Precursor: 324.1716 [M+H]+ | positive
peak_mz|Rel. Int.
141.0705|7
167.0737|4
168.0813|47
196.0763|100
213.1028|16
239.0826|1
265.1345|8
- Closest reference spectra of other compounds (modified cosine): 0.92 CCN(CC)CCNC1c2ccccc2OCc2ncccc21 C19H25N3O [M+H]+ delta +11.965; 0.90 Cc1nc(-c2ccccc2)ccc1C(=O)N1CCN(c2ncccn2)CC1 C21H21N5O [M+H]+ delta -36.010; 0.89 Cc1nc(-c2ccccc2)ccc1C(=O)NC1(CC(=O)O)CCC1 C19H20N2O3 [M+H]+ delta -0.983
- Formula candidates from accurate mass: C18H26ClNO2 (-2.7 ppm), C19H21N3O2 (+2.9 ppm), C9H19F2N9O2 (+4.2 ppm), C14H27FNO4P (-5.7 ppm); 28 CHNOPSFCl formulas within 10 ppm
- Elemental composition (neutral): C19H21N3O2
- Formula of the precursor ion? C19H22N3O2+
- Identify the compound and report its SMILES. n1c(-c2ccccc2)ccc(C(=O)NC(CC(N)=O)C2CC2)c1C
- Which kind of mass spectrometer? Bruker timsTOF Pro 2
- Collision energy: 40 eV
- CCS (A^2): 183.0
